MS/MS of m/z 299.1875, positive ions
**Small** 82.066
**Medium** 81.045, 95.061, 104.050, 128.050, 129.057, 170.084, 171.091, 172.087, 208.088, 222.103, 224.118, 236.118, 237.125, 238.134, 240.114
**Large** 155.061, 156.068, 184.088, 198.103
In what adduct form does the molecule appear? [M+H]+. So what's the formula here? C17H22N4O. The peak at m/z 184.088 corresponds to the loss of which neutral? C6H13NO. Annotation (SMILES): CN(C)CC1(O)CCN(c2ccnc(-c3ccccc3)n2)C1. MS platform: Bruker timsTOF Pro 2. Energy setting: 60 eV. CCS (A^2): 173.7.
